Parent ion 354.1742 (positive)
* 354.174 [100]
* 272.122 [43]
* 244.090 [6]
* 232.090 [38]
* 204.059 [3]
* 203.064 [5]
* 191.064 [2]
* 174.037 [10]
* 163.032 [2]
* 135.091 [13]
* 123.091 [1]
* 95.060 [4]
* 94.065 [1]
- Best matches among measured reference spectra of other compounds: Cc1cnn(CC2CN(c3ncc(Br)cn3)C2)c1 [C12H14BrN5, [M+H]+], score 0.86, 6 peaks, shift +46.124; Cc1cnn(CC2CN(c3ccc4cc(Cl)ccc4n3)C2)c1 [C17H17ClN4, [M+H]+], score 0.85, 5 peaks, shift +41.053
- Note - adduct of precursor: [M+H]+
- What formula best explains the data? C19H23N5S
- Does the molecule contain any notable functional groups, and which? thiophene; pyrazole; pyrimidine
- Tentative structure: Cc1cnn(CC2CN(c3nc(C)nc4sc5c(c34)CCCC5)C2)c1
- Which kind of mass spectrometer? Orbitrap ID-X
- Which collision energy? merged NCE 20/45/60
